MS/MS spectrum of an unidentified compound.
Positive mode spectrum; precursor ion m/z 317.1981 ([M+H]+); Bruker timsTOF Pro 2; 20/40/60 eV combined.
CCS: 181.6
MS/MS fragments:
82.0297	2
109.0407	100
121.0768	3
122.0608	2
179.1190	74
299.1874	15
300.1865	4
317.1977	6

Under [M+H]+, neutral M equals 317.1981 - 1.0073 = 316.1908 Da.
Exam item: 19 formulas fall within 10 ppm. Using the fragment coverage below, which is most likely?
C14H25FN4O3 -0.8 ppm, 98%
C15H29N2O3P -2.4 ppm, 98%
C17H24N4O2 +2.8 ppm, 98%
Result: C17H24N4O2 (+2.8 ppm, RDBE 8). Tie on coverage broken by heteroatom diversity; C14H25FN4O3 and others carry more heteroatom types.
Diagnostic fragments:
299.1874 C17H23N4O+, loss of water (H2O)
179.1190 C10H15N2O+, loss of C7H10N2O
109.0407 C5H5N2O+, loss of C12H20N2O
Cleaved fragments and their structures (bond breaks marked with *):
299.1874 *CC(NC(=O)c1cnn(C(CC)CC)c1C)c1ccccn1
179.1190 *C(=O)c1cnn(C(CC)CC)c1C
109.0407 *C(=O)c1cnn(*)c1C
Thus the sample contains N-[2-hydroxy-1-(pyridin-2-yl)ethyl]-5-methyl-1-(pentan-3-yl)-1H-pyrazole-4-carboxamide (C17H24N4O2), drawn as n1cc(C(=O)NC(CO)c2ccccn2)c(C)n1C(CC)CC.
